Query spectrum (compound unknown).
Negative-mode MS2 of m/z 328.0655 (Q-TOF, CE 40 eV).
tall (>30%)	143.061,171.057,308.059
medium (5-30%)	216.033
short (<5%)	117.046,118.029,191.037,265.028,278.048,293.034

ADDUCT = [M-H]-
FORMULA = C17H13ClFN3O
SMILES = c1cc(-c2[nH]nc(C(=O)Nc3ccccc3F)c2C)ccc1Cl
